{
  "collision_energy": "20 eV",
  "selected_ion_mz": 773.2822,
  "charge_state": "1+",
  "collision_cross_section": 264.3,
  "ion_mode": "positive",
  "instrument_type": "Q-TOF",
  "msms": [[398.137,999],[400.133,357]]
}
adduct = [2M+Na]+
neutral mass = 375.1462
formula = C18H22ClN5O2
precursor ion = C36H44Cl2N10NaO4+
